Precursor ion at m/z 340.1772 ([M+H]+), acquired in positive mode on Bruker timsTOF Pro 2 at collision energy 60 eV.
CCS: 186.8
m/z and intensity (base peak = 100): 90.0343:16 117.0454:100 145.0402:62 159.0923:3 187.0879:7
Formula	C18H21N5O2
Smiles	c1cc2c(cc1C(=O)N1CCCC1c1noc(C)n1)ncn2C(C)C
